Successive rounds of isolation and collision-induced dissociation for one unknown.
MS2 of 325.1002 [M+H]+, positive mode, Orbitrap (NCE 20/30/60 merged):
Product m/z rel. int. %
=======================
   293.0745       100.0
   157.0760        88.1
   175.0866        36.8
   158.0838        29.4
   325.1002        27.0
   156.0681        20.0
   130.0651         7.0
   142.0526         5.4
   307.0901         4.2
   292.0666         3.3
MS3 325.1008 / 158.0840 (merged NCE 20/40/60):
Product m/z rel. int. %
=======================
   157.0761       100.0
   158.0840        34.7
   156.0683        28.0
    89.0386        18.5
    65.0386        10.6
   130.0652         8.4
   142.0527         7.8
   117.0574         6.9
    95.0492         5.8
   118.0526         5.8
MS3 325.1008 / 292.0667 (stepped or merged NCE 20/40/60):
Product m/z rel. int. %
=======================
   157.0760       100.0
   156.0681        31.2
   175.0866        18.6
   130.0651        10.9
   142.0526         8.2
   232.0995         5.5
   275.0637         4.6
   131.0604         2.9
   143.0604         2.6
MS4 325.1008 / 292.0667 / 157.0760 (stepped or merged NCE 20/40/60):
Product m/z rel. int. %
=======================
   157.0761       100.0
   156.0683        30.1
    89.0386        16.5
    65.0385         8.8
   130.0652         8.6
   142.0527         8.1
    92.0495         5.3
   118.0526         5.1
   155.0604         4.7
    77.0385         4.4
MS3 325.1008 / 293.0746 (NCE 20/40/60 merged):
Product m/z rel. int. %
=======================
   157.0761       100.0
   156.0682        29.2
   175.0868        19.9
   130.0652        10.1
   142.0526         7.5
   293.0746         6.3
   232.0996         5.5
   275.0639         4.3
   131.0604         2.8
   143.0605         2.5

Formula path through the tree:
C18H17N2O2S+, minus C8H7O2S gives C10H10N2+
C18H17N2O2S+, minus CH5O gives C17H12N2OS+, minus C7H3OS gives C10H9N2+
C18H17N2O2S+, minus CH4O gives C17H13N2OS+
1. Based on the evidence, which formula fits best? C18H16N2O2S
2. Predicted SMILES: COC(=O)c1ccccc1SCc1nc2ccccc2nc1C
